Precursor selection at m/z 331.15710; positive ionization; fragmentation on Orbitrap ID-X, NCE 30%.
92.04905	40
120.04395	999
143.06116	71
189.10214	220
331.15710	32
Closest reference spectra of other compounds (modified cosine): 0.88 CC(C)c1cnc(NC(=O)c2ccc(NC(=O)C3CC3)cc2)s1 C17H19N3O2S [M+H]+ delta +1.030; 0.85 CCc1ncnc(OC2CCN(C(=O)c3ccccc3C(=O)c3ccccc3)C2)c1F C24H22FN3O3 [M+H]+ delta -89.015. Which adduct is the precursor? [M+H]+. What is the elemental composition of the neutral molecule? C17H19FN4O2. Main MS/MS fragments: 189.10214 C11H13N2O+; 143.06116 C6H8FN2O+; 120.04395 C7H6NO+. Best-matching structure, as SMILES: CCc1ncnc(OC2CCN(C(=O)c3cccnc3C)C2)c1F.
